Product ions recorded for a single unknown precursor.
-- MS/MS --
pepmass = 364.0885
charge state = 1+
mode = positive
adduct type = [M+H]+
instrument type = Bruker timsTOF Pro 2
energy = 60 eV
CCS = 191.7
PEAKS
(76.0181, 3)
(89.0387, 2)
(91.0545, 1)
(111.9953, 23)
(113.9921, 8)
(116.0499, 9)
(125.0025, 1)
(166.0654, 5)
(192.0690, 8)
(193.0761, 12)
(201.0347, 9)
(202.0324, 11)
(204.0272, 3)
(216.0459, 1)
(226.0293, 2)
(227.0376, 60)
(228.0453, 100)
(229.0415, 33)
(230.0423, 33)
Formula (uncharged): C17H18ClN3O2S. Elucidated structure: CCN(CC)S(=O)(=O)c1ccc(-c2cn3cc(Cl)ccc3n2)cc1.
